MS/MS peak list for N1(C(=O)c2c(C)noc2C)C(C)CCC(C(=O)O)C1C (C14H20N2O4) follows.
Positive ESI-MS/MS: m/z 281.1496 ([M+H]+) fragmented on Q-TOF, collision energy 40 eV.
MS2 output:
**0-5%** 84.081; 95.087; 158.118
**5-30%** 112.113; 140.108
**30-100%** 82.029; 124.040
Collision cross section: 159.2
